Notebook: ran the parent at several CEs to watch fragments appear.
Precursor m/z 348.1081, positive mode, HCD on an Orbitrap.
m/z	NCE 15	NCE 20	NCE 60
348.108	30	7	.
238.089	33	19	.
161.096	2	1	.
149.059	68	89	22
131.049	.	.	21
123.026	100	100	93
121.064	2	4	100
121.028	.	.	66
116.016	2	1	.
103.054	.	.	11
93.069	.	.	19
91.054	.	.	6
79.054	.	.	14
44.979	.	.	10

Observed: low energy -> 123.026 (C7H7S+) base peak; high energy -> 121.064 (C8H9O+) base peak.
{"adduct": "[M+H]+", "fragments": "238.089 C12H16NO2S+, 149.059 C9H9O2+, 131.049 C9H7O+, 123.026 C7H7S+, 121.064 C8H9O+, 121.028 C7H5O2+, 103.054 C8H7+, 93.069 C7H9+", "formula": "C18H21NO2S2", "smiles": "c1(C(=O)N2CCSC(c3cccs3)CC2)ccccc1OCC"}
